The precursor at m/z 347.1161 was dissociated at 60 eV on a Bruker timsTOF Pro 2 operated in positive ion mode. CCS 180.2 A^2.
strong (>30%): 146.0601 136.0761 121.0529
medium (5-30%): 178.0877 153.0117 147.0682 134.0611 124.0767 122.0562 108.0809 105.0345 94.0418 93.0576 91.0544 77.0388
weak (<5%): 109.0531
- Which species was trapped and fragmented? [M+H]+
- How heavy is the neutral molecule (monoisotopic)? 346.1084
- Fragment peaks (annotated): 146.0601 C9H8NO+, 136.0761 C8H10NO+, 93.0576 C6H7N+
- Which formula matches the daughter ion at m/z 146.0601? C9H8NO+
- Neutral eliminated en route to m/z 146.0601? C9H12ClNO2
- Key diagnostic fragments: 105.0345 = benzoyl; 91.0544 = benzyl/tropylium; 77.0388 = phenyl
- Deduce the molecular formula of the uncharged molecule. C18H19ClN2O3
- Substructures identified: amide, methoxy, benzene ring, aryl chloride
- Canonical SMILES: c1(OC)ccc(CNC(=O)c2ccc(C)cc2Cl)cc1NC(C)=O
- What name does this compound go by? 2-chloro-N-[(3-acetamido-4-methoxyphenyl)methyl]-4-methylbenzamide
